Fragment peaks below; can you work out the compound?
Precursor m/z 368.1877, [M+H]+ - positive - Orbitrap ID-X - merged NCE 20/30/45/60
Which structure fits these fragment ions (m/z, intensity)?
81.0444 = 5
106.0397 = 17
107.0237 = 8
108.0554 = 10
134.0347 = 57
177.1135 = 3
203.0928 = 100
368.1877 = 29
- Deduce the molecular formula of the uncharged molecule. C20H22FN5O
- Write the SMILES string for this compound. Fc1cccc(C2CC(NC(=O)Nc3ccc4nnc(C(C)C)n4c3)C2)c1
